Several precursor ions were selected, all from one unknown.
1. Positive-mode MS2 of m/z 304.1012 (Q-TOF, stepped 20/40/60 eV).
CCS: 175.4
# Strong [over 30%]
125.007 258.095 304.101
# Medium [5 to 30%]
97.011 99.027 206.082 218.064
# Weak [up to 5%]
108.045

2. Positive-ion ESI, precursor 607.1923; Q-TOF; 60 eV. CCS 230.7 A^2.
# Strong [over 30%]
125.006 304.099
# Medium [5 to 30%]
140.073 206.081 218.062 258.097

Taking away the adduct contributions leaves 303.0939 from 304.1012 as [M+H]+, 303.0925 from 607.1923 as [2M+H]+.
1. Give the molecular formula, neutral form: C16H17NO3S
2. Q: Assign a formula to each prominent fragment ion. from the [M+H]+ precursor, 258.095 C15H16NOS+, 218.064 C12H12NOS+, 125.007 C6H5OS+, 99.027 C5H7S+, 97.011 C5H5S+
3. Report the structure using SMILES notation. c1(NC(=O)c2cscc2C)ccc(C(C)(C)C(=O)O)cc1
